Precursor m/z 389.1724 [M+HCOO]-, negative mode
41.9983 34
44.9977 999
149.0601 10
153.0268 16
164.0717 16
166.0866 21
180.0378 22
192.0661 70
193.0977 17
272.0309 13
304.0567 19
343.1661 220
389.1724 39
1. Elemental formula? C19H24N2O4
2. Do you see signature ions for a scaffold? 41.9983 = cyanate
3. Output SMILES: c1cc(OC)cc(C(O)CNC(=O)NC(C)c2cccc(OC)c2)c1
4. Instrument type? Orbitrap ID-X, MSn scans merged into one pseudo-MS2
5. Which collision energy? merged NCE 15/20/40/60
